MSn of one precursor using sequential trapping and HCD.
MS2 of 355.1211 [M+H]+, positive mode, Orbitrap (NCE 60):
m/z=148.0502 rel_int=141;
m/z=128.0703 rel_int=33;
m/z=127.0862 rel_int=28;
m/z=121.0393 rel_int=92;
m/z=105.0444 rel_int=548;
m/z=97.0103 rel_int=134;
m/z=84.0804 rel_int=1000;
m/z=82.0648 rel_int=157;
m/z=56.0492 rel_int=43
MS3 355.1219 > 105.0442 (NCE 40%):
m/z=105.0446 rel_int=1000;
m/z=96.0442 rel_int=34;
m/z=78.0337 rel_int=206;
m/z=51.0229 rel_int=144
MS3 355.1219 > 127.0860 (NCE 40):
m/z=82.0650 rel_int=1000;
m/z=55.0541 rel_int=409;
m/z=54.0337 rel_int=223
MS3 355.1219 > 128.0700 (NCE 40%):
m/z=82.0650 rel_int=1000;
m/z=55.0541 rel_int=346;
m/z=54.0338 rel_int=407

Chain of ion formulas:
C18H19N4O2S+ -(C12H14N2O2S)-> C6H5N2+
FORMULA	C18H18N4O2S
NAME	1-{2-[3-(PYRIDIN-4-YL)-1,2,4-OXADIAZOL-5-YL]PIPERIDIN-1-YL}-2-(THIOPHEN-3-YL)ETHAN-1-ONE
SMILES	O=C(Cc1ccsc1)N1CCCCC1c1nc(-c2ccncc2)no1
